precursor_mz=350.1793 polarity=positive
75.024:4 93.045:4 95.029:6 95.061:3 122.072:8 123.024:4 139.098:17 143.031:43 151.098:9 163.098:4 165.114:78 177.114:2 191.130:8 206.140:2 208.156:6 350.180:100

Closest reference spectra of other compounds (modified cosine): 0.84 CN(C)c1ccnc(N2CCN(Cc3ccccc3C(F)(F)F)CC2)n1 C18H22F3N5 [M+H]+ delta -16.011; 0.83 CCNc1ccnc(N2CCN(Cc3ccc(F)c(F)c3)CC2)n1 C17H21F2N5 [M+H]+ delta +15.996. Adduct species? [M+H]+. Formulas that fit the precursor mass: C14H22F3N5O2 (-1.5 ppm), C17H21F2N5O (+1.7 ppm), C19H24FNO4 (+8.8 ppm); 39 CHNOPSFCl formulas within 10 ppm. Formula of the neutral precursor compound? C17H21F2N5O. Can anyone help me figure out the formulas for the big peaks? 208.156 C10H18N5+, 165.114 C8H13N4+, 151.098 C7H11N4+, 143.031 C7H5F2O+, 139.098 C6H11N4+, 123.024 C7H4FO+, 122.072 C6H8N3+, 95.029 C6H4F+. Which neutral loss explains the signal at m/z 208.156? C7H4F2O. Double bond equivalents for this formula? 9. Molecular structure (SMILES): CN(C)c1nccc(N2CCN(Cc3cc(F)c(O)c(F)c3)CC2)n1. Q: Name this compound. 4-({4-[2-(dimethylamino)pyrimidin-4-yl]piperazin-1-yl}methyl)-2,6-difluorophenol. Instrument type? Bruker timsTOF Pro 2. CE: stepped 20/40/60 eV. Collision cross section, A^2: 188.2.
